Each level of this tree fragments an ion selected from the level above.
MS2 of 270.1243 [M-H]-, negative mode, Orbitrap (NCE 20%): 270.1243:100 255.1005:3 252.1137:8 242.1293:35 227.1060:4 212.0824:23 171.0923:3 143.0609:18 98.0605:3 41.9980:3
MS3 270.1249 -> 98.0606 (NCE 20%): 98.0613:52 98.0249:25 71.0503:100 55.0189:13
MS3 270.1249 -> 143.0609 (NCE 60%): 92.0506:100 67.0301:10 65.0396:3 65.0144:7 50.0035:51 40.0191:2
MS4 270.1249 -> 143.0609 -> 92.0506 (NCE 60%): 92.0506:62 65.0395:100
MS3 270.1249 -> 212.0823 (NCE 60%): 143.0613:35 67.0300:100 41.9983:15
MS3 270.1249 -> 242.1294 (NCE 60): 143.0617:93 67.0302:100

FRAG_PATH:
C15H16N3O2- -(C10H8N2O)-> C5H8NO-
C15H16N3O2- -(C6H9NO2)-> C9H7N2- -(C3HN)-> C6H6N-
C15H16N3O2- -(C3H6O)-> C12H10N3O-
C15H16N3O2- -(CO)-> C14H16N3O-
1. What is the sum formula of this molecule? C15H17N3O2
2. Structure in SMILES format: CC(NC(=O)C1(O)CC1)c1ccc(-n2ccnc2)cc1
